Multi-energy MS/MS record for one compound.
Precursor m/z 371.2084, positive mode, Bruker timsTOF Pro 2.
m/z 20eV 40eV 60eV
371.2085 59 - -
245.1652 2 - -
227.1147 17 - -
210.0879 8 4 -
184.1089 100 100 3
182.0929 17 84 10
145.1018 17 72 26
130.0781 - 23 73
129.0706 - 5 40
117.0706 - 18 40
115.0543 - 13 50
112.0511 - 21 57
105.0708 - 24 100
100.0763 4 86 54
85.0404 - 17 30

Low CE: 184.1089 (C8H14N3O2+) most intense. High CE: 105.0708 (C8H9+) most intense.
Adduct	[M+H]+
Formula	C20H26N4O3
Smiles	Cc1nnc(C2CN(C(=O)NC3CC(c4ccccc4C)C3)CC(C)O2)o1
